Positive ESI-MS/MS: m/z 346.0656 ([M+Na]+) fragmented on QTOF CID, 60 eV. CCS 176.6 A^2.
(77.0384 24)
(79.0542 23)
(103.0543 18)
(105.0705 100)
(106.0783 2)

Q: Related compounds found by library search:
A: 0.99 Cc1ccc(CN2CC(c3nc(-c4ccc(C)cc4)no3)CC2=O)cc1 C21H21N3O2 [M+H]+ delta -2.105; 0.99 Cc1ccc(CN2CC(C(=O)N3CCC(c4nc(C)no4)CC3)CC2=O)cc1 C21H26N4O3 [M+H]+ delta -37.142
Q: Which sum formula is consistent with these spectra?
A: C14H17N3O2S2
Q: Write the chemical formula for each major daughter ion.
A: 105.0705 C8H9+; 79.0542 C6H7+; 77.0384 C6H5+
Q: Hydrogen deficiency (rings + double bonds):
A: 8
Q: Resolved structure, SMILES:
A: Cc1cccc(CS(=O)(=O)c2nnc(N3CCCC3)s2)c1
Q: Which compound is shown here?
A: 2-[(3-methylphenyl)methanesulfonyl]-5-(pyrrolidin-1-yl)-1,3,4-thiadiazole
